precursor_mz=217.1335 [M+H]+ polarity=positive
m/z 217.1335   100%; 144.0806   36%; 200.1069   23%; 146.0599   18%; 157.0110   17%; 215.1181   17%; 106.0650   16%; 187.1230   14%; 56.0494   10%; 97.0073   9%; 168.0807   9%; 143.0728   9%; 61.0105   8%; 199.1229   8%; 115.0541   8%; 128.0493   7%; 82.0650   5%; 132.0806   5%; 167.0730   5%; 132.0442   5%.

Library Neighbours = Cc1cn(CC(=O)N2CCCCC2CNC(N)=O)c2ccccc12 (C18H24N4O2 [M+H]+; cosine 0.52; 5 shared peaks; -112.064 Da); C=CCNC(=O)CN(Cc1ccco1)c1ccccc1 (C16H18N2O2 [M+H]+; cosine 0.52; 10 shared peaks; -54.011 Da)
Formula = C13H16N2O
Precursor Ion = C13H17N2O+
Name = 1'H-Spiro[piperidine-4,3'-quinolin]-2'(4'H)-one
Smiles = N1CCC2(CC1)Cc1ccccc1NC2=O
Instrument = Orbitrap ID-X, MSn scans merged into one pseudo-MS2
Collision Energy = stepped or merged NCE 20/40/45/60
